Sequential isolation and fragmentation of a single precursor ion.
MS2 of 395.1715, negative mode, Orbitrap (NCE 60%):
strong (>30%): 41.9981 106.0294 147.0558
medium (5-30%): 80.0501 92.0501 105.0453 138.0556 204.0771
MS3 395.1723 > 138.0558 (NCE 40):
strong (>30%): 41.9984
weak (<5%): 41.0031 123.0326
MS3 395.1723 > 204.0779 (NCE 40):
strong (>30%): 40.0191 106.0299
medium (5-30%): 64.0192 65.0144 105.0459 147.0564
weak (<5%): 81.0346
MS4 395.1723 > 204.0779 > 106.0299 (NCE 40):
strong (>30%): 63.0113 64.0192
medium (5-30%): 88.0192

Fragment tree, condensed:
C21H23N4O4- -(C14H15N3O2)-> C7H8NO2-
C21H23N4O4- -(C11H13NO2)-> C10H10N3O2- -(C4H6N2O)-> C6H4NO-
Ion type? [M-H]-. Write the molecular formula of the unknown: C21H24N4O4. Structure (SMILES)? Cc1ccc(-c2cc(C(=O)N(C)C3CCN(C(=O)c4cc(C)oc4C)C3)[nH]n2)o1.
